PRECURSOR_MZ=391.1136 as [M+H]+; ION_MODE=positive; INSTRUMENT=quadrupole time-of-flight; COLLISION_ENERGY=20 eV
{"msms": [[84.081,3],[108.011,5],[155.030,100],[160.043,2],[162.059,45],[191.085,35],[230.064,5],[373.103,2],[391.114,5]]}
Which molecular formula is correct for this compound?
C16H20F2N2O5S
Main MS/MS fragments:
191.085 C7H15N2O2S+; 162.059 C6H12NO2S+; 155.030 C8H5F2O+; 108.011 C2H6NO2S+; 84.081 C5H10N+
Top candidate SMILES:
Cc1cc(C(=O)N(CC(=O)O)C2CCN(S(C)(=O)=O)CC2)c(F)cc1F
